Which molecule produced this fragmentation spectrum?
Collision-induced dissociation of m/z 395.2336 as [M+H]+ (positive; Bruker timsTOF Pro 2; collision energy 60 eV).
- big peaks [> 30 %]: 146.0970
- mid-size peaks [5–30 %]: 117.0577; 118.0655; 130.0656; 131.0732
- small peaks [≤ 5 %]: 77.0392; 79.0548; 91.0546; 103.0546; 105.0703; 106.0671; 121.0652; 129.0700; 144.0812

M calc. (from [M+H]+): 395.2336 - 1.0073 = 394.2263 Da
Formula: C24H30N2O3, +1.7 ppm, RDBE 11 (one of 54 candidates at 10 ppm).
My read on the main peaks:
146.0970 C10H12N+, loss of C14H19NO3
131.0732 C9H9N+, loss of C15H22NO3
130.0656 C9H8N+, loss of C15H23NO3
118.0655 C8H8N+, loss of C16H23NO3
117.0577 C8H7N+, loss of C16H24NO3
105.0703 C8H9+, loss of C16H22N2O3
79.0548 C6H7+, loss of C18H24N2O3
Result: 2-(2,3-dihydro-1H-indol-1-yl)-N-{[4-(4-methoxyphenyl)oxan-4-yl]methyl}propanamide | C24H30N2O3 | C(NC(=O)C(C)N1CCc2ccccc21)C1(c2ccc(OC)cc2)CCOCC1
The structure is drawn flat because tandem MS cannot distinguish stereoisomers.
